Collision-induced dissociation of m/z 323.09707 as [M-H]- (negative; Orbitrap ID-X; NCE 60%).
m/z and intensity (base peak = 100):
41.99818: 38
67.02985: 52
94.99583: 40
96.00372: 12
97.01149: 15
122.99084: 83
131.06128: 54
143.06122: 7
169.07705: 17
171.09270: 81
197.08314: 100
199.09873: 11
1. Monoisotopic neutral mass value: 324.1045
2. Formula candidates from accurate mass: C17H16N4OS (-0.4 ppm), C14H22F2O2S2 (+4.4 ppm), C18H17N2O2P (+4.9 ppm); 32 CHNOPSFCl formulas within 5 ppm
3. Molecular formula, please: C17H16N4OS
4. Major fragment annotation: 197.08314 C11H9N4-, 131.06128 C8H7N2-, 122.99084 C6H3OS-, 94.99583 C5H3S-, 67.02985 C3H3N2-
5. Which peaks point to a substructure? 41.99818 = cyanate
6. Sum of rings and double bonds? 12
7. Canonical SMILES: CC(=NNC(=O)Cc1cccs1)c1ccc(-n2ccnc2)cc1
